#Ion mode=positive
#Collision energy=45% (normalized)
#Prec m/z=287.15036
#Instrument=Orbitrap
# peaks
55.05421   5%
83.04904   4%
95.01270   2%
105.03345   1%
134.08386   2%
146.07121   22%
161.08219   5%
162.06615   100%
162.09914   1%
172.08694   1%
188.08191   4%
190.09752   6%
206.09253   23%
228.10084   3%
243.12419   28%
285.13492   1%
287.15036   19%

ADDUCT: [M+H]+
NEUTRAL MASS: 286.1430
PRECURSOR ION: C15H19N4O2+
FRAGMENTS: 243.12419 C13H15N4O+, 188.08191 C10H10N3O+, 161.08219 C8H9N4+, 146.07121 C8H8N3+, 55.05421 C4H7+
FORMULA: C15H18N4O2
RDBE: 9
GROUPS: aniline nitrogen; pyridine; morpholine
SMILES: CC1(c2nc(-c3ccnc(N4CCOCC4)c3)no2)CC1
